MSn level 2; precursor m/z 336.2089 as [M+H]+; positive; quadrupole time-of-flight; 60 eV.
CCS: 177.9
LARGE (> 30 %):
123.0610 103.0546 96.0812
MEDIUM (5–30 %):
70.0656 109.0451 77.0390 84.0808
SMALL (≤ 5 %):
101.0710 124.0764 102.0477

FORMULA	C18H26FN3O2
SMILES	CNC(=O)CN1CCC(NC(=O)CC(C)c2ccccc2F)CC1
